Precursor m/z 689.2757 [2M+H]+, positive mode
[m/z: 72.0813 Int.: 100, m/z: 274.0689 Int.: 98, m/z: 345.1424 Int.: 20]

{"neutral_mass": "344.1336", "formula": "C19H18F2N2O2", "rdbe": "11", "smiles": "Cc1cccc(NC(=O)c2cc(F)cc(F)c2)c1C(=O)N1CCCC1", "instrument": "Bruker timsTOF Pro 2", "collision_energy": "40 eV", "ccs": "244.9"}
